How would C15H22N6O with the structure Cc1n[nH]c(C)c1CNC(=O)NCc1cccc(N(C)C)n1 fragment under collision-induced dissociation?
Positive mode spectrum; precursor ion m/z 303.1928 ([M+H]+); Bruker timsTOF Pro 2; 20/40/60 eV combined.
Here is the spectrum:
68.0506;4|77.0394;2|80.0501;2|92.0500;2|94.0657;28|97.0766;10|106.0657;27|109.0765;100|120.0687;7|135.0922;74|152.1189;57|178.0983;63|195.1249;65|207.1248;9|303.1936;15
